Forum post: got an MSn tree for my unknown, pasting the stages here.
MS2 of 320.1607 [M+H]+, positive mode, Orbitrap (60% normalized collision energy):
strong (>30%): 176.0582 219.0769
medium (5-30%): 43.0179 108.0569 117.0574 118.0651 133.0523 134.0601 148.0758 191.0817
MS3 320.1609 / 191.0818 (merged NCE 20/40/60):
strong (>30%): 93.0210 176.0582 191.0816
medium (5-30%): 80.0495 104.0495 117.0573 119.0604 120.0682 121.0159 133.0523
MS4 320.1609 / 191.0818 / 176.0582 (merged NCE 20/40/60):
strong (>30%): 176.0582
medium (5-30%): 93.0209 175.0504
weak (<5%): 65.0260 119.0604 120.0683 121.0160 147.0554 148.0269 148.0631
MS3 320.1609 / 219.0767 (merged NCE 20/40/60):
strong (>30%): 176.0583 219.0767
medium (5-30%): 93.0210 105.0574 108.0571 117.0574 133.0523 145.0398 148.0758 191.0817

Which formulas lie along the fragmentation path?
C16H22N3O4+, minus C6H11NO2 gives C10H11N2O2+, minus CH3 gives C9H8N2O2+
C16H22N3O4+, minus C5H11NO gives C11H11N2O3+
FORMULA: C16H21N3O4
SMILES: COc1ccc(C(=O)NC2(C)CCOC2)cc1N1CCNC1=O
